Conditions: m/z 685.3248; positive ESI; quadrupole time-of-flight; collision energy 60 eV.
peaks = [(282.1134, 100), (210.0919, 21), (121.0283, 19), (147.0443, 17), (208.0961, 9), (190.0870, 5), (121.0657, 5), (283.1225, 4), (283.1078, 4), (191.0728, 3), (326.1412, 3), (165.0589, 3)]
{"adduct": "[2M+H]+", "formula": "C19H22N2O4", "precursor_ion": "C38H45N4O8+", "smiles": "Cc1cccc(NC(=O)C(C)Oc2cccc(C(=O)NCCO)c2)c1"}
